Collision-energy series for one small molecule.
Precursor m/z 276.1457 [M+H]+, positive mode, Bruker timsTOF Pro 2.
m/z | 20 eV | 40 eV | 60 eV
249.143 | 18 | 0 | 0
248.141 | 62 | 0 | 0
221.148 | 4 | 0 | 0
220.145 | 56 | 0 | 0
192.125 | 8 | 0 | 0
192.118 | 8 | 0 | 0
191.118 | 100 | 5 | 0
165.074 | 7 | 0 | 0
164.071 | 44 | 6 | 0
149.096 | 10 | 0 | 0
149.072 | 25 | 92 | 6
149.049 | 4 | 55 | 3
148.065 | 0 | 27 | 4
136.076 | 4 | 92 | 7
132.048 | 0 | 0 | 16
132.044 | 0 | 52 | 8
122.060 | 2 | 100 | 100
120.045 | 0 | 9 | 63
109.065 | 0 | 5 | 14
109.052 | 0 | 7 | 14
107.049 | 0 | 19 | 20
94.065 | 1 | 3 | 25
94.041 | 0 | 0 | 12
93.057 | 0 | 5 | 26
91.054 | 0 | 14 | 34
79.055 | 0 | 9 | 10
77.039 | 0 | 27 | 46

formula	C13H17N5O2
smiles	CCCOc1ccc(NC(=O)Cn2cnnn2)c(C)c1
